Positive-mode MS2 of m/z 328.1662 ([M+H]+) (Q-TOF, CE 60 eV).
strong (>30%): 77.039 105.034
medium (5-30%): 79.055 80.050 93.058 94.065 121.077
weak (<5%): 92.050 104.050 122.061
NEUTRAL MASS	327.1583
PRECURSOR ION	C18H22N3O3+
FRAGMENTS	121.077 C7H9N2+, 105.034 C7H5O+, 94.065 C6H8N+, 93.058 C6H7N+, 92.050 C6H6N+, 80.050 C5H6N+, 79.055 C6H7+, 77.039 C6H5+
DIAGNOSTIC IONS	105.034 = benzoyl; 77.039 = phenyl
FORMULA	C18H21N3O3
RDBE	10
GROUPS	amide; alcohol; benzene ring; pyridine
SMILES	C(O)c1cccc(CNC(=O)C(CC)NC(=O)c2ccccc2)n1
